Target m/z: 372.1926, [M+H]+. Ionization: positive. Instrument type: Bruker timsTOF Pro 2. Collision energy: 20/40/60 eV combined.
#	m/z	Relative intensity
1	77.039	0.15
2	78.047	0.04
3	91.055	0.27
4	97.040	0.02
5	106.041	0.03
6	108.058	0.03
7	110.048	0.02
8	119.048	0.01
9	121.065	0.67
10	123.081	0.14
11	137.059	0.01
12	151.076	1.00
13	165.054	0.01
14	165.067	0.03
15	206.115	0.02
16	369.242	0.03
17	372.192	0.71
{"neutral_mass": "371.1845", "precursor_ion": "C20H26N3O4+", "fragments": "151.076 C9H11O2+, 121.065 C8H9O+, 91.055 C7H7+", "diagnostic_ions": "91.055 = benzyl/tropylium, 77.039 = phenyl", "formula": "C20H25N3O4", "rdbe": "10", "groups": "amide, methoxy, benzene ring", "smiles": "CCCn1nc(C(=O)N(Cc2cc(OC)ccc2OC)C2CC2)ccc1=O"}
